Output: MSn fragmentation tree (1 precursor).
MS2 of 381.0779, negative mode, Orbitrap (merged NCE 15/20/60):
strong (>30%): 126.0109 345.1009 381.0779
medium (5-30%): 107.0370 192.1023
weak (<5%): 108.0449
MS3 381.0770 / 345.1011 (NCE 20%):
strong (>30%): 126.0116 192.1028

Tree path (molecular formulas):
C18H19Cl2N2O3-, minus ClH gives C18H18ClN2O3-
adduct	[M+Cl]-
formula	C18H19ClN2O3
smiles	O=C(Nc1ccc(Cl)cc1)Nc1cccc(OCC2CCCO2)c1
